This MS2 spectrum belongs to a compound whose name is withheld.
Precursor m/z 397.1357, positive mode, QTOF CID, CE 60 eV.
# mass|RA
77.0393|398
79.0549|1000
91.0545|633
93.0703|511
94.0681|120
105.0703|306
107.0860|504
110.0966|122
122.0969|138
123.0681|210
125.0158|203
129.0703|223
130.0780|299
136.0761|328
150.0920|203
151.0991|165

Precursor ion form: [M+H]+
What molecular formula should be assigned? C19H25ClN2O3S
Identify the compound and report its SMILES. O=C(NCC1(c2cccc(Cl)c2)CC1)N1CCCC2(CCS(=O)(=O)C2)C1
What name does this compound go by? N-{[1-(3-chlorophenyl)cyclopropyl]methyl}-2,2-dioxo-2lambda6-thia-7-azaspiro[4.5]decane-7-carboxamide
